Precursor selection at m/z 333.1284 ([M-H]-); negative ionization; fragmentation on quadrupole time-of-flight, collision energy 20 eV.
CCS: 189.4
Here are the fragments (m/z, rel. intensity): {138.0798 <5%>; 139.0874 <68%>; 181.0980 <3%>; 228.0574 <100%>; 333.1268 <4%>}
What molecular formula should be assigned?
C17H22N2O3S
MS2 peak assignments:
228.0574 C9H12N2O3S-; 139.0874 C7H11N2O-; 138.0798 C7H10N2O-
Which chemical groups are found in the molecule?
amide, benzene ring
Identified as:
N-(3-tert-butyl-1,2-oxazol-5-yl)-2-[(4-methylphenyl)methanesulfinyl]acetamide
Suggested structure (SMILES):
Cc1ccc(CS(=O)CC(=O)Nc2cc(C(C)(C)C)no2)cc1
